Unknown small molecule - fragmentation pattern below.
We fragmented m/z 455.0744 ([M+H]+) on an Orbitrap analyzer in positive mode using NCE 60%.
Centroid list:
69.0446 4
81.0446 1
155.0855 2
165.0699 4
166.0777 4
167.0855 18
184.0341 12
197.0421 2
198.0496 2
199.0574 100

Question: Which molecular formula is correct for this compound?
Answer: C24H20Cl2N2OS
Question: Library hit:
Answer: Fenticonazole
Question: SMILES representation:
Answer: Clc1ccc(C(Cn2ccnc2)OCc2ccc(Sc3ccccc3)cc2)c(Cl)c1
